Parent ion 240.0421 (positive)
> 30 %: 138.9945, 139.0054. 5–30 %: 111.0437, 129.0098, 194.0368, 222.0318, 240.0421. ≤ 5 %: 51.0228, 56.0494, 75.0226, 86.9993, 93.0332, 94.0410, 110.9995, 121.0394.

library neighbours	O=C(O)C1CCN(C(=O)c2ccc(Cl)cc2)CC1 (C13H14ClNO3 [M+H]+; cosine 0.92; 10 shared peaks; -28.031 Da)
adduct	[M+H]+
neutral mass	239.0349
candidate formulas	C11H10ClNO3 (-0.4 ppm), C9H12ClF2NS (+0.5 ppm), C9H6FN3O4 (+2.5 ppm), C7H8F3N3OS (+3.4 ppm); 11 CHNOPSFCl formulas within 5 ppm
formula	C11H10ClNO3
fragments	222.0318 C11H9ClNO2+; 194.0368 C10H9ClNO+; 138.9945 C7H4ClO+; 75.0226 C6H3+; 56.0494 C3H6N+
neutral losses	H2O (water) to 222.0318; CH2O2 (formic acid (or H2O + CO)) to 194.0368
smiles	O=C(NC1(C(=O)O)CC1)c1ccccc1Cl
instrument	Orbitrap ID-X
collision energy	NCE 15/20/60 merged
